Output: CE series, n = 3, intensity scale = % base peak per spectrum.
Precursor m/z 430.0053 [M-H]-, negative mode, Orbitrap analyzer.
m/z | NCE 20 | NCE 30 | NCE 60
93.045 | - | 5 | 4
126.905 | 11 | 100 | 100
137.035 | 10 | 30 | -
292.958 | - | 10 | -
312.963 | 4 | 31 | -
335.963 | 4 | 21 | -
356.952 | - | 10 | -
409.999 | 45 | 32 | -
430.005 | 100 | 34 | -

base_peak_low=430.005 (C15H14FIN3O3-); base_peak_high=126.905 (I-)
What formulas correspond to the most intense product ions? 409.999 C15H13IN3O3-, 335.963 C12H7IN3O-, 312.963 C11H7FIN2-, 126.905 I-
Based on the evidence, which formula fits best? C15H15FIN3O3
Class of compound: Pyridines and derivatives / Pyridinecarboxylic acids and derivatives
Identity: Pimasertib
Connectivity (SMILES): O=C(NCC(O)CO)c1ccncc1Nc1ccc(I)cc1F
